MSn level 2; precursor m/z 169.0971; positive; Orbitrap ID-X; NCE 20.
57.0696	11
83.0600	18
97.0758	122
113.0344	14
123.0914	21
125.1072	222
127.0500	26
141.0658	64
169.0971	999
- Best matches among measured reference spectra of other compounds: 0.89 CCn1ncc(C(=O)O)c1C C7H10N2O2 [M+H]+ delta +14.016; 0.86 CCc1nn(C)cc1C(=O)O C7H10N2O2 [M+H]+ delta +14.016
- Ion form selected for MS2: [M+H]+
- Possible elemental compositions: C8H12N2O2 (-0.3 ppm)
- Empirical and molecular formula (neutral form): C8H12N2O2
- Fragmentation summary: 141.0658 C6H9N2O2+; 125.1072 C7H13N2+; 97.0758 C5H9N2+
- Identify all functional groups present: carboxylic acid, pyrazole
- Annotation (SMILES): CCn1nc(C)c(C(=O)O)c1C
